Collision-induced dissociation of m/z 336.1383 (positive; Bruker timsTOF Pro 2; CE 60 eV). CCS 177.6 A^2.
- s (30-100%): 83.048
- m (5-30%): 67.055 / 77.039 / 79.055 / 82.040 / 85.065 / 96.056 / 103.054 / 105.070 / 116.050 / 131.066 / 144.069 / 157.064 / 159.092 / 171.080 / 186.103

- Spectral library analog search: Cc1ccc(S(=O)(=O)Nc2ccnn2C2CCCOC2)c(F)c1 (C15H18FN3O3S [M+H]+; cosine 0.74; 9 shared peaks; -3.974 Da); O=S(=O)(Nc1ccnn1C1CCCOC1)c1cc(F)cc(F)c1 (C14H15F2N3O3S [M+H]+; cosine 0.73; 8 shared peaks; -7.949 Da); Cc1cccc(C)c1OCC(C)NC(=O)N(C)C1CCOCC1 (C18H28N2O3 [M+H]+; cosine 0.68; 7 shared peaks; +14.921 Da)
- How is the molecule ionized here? [M+H]+
- Give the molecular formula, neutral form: C16H21N3O3S
- What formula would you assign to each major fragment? 105.070 C8H9+, 103.054 C8H7+, 96.056 C4H6N3+, 85.065 C5H9O+, 83.048 C5H7O+, 79.055 C6H7+, 77.039 C6H5+, 67.055 C5H7+
- Is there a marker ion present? 77.039 = phenyl
- Molecular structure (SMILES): CCc1cccc(S(=O)(=O)Nc2ccnn2C2CCCOC2)c1
